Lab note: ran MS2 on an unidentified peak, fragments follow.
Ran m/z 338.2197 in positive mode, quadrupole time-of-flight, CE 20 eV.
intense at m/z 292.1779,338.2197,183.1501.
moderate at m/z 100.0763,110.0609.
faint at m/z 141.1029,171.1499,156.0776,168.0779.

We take [M+H]+, so the intact neutral weighs 338.2197 - 1.0073 = 337.2124 Da.
Elemental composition C16H27N5O3 (+3.1 ppm, RDBE 6), picked from 16 formulas within 10 ppm.
Can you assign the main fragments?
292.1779 C14H22N5O2+, loss of ethanol (C2H6O)
183.1501 C10H19N2O+, loss of C6H9N3O2
110.0609 C6H8NO+, loss of C10H20N4O2
100.0763 C5H10NO+, loss of C11H18N4O2
Product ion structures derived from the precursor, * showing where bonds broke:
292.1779 *C(=O)c1ncn(C2CCN(C(=O)N(C)C(C)C)CC2)c1N
183.1501 *C1CCN(C(=O)N(C)C(C)C)CC1
110.0609 *C(=O)N1CCC(*)CC1
100.0763 *C(=O)N(C)C(C)C
Our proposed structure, CCOC(=O)c1ncn(C2CCN(C(=O)N(C)C(C)C)CC2)c1N, matches the formula C16H27N5O3.
